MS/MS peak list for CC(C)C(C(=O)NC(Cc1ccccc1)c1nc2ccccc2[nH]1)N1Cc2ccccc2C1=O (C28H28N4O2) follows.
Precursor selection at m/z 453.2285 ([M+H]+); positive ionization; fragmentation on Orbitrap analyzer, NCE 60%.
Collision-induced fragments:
188.1072 | 100 = C12H14NO+ / 134.0602 | 37 = C8H8NO+ / 221.1076 | 26 = C15H13N2+
146.0601 | 19 = C9H8NO+ / 55.0543 | 5 = C4H7+ / 219.0924 | 3 = C15H11N2+
187.1234 | 2 = C12H15N2+
